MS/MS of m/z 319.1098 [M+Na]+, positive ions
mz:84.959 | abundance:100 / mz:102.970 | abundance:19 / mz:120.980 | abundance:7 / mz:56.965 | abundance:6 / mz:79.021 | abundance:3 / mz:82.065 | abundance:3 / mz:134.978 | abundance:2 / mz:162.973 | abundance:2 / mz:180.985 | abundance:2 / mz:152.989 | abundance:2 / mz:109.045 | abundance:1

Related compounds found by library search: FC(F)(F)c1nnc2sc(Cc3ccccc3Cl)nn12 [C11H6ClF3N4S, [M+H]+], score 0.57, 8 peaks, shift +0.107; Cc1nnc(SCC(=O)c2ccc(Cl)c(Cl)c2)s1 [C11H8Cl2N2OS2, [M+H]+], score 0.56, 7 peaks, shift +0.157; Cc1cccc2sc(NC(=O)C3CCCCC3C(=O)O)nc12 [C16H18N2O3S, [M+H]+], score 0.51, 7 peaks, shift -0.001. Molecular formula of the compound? C14H20N2O3S. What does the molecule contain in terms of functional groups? ester; amide; methoxy; thiazole. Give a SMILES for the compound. COC(=O)c1nc(CCNC(=O)C(C)C2CC2)sc1C. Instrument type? Orbitrap ID-X. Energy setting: NCE 60.
